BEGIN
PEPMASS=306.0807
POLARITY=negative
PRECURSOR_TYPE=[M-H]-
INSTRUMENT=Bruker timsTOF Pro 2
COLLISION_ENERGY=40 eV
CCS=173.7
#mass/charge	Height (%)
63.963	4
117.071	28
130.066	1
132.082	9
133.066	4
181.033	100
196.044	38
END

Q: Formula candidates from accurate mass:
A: C13H11F2N5O2 (-0.3 ppm), C15H17NO4S (+0.5 ppm), C10H15ClF5N3 (+1.7 ppm), C10H20F3NO2S2 (-2.5 ppm), C15H15ClFN3O (-2.6 ppm); 46 CHNOPSFCl formulas within 10 ppm
Q: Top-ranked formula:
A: C15H17NO4S
Q: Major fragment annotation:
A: 196.044 C9H10NO2S-, 181.033 C9H9O2S-, 117.071 C9H9-, 63.963 O2S-
Q: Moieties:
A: carboxylic acid; sulfonamide; benzene ring; alkyne
Q: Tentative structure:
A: C#CCCC(NS(=O)(=O)c1ccc2c(c1)CCC2)C(=O)O
Q: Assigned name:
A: (2S)-2-(2,3-dihydro-1H-indene-5-sulfonamido)hex-5-ynoic acid
